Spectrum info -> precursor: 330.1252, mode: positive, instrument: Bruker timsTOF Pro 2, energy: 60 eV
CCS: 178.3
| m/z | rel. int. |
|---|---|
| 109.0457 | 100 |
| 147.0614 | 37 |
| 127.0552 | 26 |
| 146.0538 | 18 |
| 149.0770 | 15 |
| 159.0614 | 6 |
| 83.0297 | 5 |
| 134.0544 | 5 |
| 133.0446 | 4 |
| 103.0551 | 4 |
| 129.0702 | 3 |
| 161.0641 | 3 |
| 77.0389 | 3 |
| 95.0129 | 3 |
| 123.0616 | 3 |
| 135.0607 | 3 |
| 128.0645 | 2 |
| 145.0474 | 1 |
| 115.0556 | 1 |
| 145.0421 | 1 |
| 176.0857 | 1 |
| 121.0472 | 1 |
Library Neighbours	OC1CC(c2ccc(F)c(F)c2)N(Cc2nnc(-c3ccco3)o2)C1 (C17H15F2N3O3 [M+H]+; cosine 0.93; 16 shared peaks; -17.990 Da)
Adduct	[M+H]+
Formula	C17H16FN3O3
Fragments	149.0770 C10H10F+, 147.0614 C10H8F+, 109.0457 C7H6F+
Groups	alcohol; tertiary amine; benzene ring; pyrrolidine; furan; aryl fluoride
Smiles	OC1CC(c2cccc(F)c2)N(Cc2nnc(-c3ccco3)o2)C1
